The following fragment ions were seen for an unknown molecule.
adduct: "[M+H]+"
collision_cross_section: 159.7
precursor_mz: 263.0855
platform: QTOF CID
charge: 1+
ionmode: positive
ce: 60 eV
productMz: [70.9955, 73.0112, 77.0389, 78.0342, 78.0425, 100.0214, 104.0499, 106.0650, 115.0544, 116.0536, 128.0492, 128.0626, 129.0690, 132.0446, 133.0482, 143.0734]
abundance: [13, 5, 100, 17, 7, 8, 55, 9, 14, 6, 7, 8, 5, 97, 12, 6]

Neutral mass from [M+H]+: 263.0855 - 1.0073 = 262.0782 Da.
Exam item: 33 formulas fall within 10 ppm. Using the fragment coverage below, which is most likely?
C13H14N2O2S +2.4 ppm, 97%
C8H9F3N6O -2.9 ppm, 86%
C8H15ClN6S +5.6 ppm, 84%
C13H14N2O2S explains m/z 100.0214 as C4H6NS+, a fragment for which C8H9F3N6O has no subformula.
Formula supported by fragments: C13H14N2O2S, +2.4 ppm, RDBE 8.
Consistent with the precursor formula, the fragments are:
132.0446 C8H6NO+, loss of C5H9NOS
106.0650 C7H8N+, loss of C6H7NO2S
104.0499 C7H6N+, loss of C6H9NO2S
100.0214 C4H6NS+, loss of C9H9NO2
77.0389 C6H5+, loss of C7H10N2O2S; phenyl
Which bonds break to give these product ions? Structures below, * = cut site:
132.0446 *Cc1ccccc1NC(*)=O
106.0650 *Cc1ccccc1N*
104.0499 *Cc1ccccc1N*
100.0214 *c1scnc1C
Confirmed: COCc1ccccc1NC(=O)c1scnc1C (C13H14N2O2S).
